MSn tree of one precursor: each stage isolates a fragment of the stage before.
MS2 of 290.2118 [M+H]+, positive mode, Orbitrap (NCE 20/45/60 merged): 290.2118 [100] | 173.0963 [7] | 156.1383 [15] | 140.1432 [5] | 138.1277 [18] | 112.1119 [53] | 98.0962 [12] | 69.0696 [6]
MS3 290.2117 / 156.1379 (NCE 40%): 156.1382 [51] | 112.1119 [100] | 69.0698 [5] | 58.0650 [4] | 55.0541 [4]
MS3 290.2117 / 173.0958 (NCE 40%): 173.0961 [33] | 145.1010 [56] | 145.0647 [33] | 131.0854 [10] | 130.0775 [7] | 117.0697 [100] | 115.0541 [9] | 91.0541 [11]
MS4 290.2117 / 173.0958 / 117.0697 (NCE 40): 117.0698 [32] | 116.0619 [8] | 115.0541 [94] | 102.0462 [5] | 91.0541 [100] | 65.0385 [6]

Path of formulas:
C18H28NO2+, minus C9H10O gives C9H18NO+
C18H28NO2+, minus C6H15NO gives C12H13O+, minus C3H4O gives C9H9+
MolecularFormula:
C18H27NO2
Which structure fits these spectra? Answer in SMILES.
CC1CCCN(CC(O)COc2ccc3c(c2)CCC3)C1
